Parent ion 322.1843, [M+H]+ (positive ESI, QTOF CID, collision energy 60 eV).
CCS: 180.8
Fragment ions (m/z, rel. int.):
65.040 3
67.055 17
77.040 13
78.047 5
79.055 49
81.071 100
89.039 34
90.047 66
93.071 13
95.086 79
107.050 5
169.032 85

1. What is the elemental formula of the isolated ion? C18H28NO2S+
2. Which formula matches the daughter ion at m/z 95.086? C7H11+
3. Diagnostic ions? 77.040 = phenyl
4. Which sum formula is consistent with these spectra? C18H27NO2S
5. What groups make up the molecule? secondary amine; benzene ring
6. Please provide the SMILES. CS(=O)(=O)c1cccc(CNC2CCCC23CCCCC3)c1
